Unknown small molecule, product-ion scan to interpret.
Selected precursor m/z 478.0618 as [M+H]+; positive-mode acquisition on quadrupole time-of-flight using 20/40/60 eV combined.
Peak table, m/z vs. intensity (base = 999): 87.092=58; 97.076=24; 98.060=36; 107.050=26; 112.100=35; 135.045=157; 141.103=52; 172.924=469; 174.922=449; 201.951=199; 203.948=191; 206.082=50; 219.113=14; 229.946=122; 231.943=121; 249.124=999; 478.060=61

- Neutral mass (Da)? 477.0535
- What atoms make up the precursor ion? C20H21BrN3O6+
- Fragment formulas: 249.124 C13H17N2O3+; 201.951 C6H5BrNO2+; 172.924 C5H2BrO2+
- State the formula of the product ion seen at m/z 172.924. C5H2BrO2+
- Loss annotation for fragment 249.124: C7H4BrNO3
- Which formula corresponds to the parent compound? C20H20BrN3O6
- Calculate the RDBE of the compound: 12
- Functional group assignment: amide; benzene ring; piperazine; furan; aryl bromide
- Proposed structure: O=C(NCC(=O)N1CCN(C(=O)C2COc3ccccc3O2)CC1)c1ccc(Br)o1
- Which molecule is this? 5-bromo-N-{2-[4-(2,3-dihydro-1,4-benzodioxine-2-carbonyl)piperazin-1-yl]-2-oxoethyl}furan-2-carboxamide
